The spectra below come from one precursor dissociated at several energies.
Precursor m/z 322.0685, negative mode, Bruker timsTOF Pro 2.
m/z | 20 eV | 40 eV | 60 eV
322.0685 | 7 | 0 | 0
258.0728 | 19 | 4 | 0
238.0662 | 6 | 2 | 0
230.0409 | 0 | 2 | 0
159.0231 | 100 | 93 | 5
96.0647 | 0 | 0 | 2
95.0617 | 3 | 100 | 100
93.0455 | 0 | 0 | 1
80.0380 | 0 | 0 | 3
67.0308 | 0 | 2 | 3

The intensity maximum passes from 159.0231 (C5H7N2O2S-) at low energy to 95.0617 (C5H7N2-) at high energy.
ADDUCT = [M-H]-
FORMULA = C11H15F2N3O4S
SMILES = S(=O)(=O)(c1cnn(CC)c1)N1CCC(C(=O)O)C(F)(F)C1
